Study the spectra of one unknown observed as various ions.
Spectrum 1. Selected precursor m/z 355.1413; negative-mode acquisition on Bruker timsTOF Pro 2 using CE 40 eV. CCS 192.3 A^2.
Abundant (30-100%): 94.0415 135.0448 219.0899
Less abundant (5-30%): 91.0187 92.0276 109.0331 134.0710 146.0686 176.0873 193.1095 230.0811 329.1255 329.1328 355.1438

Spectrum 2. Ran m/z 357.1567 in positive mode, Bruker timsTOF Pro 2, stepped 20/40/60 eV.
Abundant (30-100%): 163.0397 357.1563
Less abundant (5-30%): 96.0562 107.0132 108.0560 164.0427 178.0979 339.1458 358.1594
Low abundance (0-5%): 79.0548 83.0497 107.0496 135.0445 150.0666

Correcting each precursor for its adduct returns 356.1486 from 355.1413 as [M-H]-; 356.1494 from 357.1567 as [M+H]+.
What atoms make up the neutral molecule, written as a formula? C18H20N4O4
Write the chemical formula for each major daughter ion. from the [M+H]+ precursor, 339.1458 C18H19N4O3+, 178.0979 C9H12N3O+, 163.0397 C9H7O3+, 107.0132 C6H3O2+, 96.0562 C4H6N3+
Enter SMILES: O=C(NC1CCOCC1Nc1ccncn1)c1cccc2c1OCCO2
